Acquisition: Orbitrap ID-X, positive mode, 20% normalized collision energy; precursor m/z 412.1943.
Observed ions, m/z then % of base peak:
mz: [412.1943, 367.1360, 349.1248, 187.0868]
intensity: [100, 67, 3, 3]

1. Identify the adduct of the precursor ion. [M+H]+
2. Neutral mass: 411.1871
3. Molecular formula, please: C22H23F2N5O
4. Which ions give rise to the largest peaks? 367.1360 C20H17F2N4O+
5. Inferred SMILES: CN(C)C(=O)c1cccnc1N1CCC(c2ncc(-c3ccc(F)c(F)c3)[nH]2)CC1
